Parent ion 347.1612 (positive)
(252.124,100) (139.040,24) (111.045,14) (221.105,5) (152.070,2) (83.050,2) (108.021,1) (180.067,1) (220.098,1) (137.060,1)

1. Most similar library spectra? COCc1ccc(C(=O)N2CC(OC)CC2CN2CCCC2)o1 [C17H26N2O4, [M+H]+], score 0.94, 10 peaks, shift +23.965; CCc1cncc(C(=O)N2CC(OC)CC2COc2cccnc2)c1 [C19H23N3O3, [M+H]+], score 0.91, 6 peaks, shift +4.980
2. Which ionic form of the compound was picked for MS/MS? [M+H]+
3. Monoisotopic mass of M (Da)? 346.1529
4. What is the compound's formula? C18H22N2O5
5. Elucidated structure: COCc1ccc(C(=O)N2CC(OC)CC2COc2cccnc2)o1
6. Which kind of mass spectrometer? Bruker timsTOF Pro 2
7. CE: 20/40/60 eV combined
8. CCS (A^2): 256.9
